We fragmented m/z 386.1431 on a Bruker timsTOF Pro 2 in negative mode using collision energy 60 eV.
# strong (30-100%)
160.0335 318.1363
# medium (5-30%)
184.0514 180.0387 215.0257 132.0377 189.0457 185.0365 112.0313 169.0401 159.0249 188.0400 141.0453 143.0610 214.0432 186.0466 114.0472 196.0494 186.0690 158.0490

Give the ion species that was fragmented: [M-H]-
What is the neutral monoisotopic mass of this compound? 387.1507
Proposed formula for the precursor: C19H18F2N5O2-
Major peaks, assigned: 318.1363 C18H16N5O-; 215.0257 C11H4FN2O2-; 185.0365 C10H5N2O2-; 184.0514 C10H6N3O-; 169.0401 C10H5N2O-
What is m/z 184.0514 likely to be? C10H6N3O-
Seeing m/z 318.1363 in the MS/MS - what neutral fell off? CH2F2O
Candidate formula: C19H19F2N5O2
Rings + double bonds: 12
Substructure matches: amide; benzene ring; pyrrolidine; pyrazole
Deduced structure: Cn1cc(C2CCN(C(=O)c3c[nH]nc3-c3cccc(OC(F)F)c3)C2)cn1
